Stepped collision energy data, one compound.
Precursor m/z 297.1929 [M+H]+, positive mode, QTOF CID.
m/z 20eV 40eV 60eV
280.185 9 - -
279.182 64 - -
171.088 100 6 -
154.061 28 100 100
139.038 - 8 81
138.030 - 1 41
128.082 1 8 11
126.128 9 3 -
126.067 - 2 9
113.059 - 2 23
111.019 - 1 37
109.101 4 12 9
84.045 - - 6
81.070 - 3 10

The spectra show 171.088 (C6H11N4O2+) as the strongest signal at low energy, with 154.061 (C6H8N3O2+) taking its place at high energy.
{"fragments": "279.182 C14H23N4O2+; 171.088 C6H11N4O2+; 154.061 C6H8N3O2+; 138.030 C5H4N3O2+; 128.082 C5H10N3O+; 113.059 C6H9O2+; 109.101 C8H13+; 81.070 C6H9+", "formula": "C14H24N4O3", "smiles": "c1c(NC(=O)NCC2(O)CCC(C)CC2)nn(C)c1OC"}
